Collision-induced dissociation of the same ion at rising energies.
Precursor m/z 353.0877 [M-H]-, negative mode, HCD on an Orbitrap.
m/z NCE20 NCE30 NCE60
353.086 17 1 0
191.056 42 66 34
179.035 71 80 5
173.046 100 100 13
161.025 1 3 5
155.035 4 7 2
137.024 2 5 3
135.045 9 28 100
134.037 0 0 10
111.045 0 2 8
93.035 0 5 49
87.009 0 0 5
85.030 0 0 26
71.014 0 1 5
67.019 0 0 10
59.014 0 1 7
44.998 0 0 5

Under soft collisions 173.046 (C7H9O5-) leads; under hard collisions 135.045 (C8H7O2-) leads.
FORMULA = C16H18O9
CLASS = Alcohols and polyols
NP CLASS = Shikimates and Phenylpropanoids > Phenylpropanoids (C6-C3) > Cinnamic acids and derivatives
SMILES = O=C(C=Cc1ccc(O)c(O)c1)OC1C(O)CC(O)(C(=O)O)CC1O
